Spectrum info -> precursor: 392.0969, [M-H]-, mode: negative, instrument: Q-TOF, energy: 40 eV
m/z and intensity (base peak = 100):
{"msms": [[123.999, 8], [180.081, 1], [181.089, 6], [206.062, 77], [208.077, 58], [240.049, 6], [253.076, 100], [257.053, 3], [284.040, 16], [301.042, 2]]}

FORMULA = C22H19NO4S
SMILES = O=C(O)c1cccc(C(=O)Nc2cccc(CS(=O)Cc3ccccc3)c2)c1
